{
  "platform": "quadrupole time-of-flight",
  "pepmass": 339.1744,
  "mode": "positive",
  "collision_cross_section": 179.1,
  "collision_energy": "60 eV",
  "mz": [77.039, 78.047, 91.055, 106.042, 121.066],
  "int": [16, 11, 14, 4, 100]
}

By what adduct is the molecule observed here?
[M+H]+
Calculate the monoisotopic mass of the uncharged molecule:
338.1664
What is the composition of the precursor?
C17H27N2O3S+
Exercise: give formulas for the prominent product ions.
121.066 C8H9O+, 91.055 C7H7+, 77.039 C6H5+
Determine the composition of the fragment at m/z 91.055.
C7H7+
Which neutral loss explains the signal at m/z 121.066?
C9H18N2O2S
Key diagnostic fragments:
121.066 = methoxybenzyl, 91.055 = benzyl/tropylium, 77.039 = phenyl
Candidate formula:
C17H26N2O3S
How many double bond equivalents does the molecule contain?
6
Contained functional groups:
methoxy, tertiary amine, sulfonamide, benzene ring
Best-matching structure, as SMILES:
COc1ccc(CN2CCCN(S(=O)(=O)CC3CC3)CC2)cc1
